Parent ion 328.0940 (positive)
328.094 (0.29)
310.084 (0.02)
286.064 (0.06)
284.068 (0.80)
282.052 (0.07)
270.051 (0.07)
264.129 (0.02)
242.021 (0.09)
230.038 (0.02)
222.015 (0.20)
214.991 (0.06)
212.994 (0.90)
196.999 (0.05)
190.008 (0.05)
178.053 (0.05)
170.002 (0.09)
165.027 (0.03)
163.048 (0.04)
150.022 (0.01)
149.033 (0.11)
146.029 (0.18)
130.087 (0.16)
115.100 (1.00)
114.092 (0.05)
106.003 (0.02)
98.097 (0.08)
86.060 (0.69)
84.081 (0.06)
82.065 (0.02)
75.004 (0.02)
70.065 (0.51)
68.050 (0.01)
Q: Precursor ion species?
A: [M+H]+
Q: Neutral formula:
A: C11H16F3N3O3S
Q: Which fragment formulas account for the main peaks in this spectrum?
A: 284.068 C9H13F3N3O2S+; 212.994 C5H4F3N2O2S+; 115.100 C6H13NO+
Q: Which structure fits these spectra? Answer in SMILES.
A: CC1CN(S(=O)(=O)c2cn(C)nc2C(F)(F)F)CCCO1
Q: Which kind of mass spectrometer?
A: Bruker timsTOF Pro 2
Q: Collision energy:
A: 20/40/60 eV combined
Q: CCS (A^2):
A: 159.5
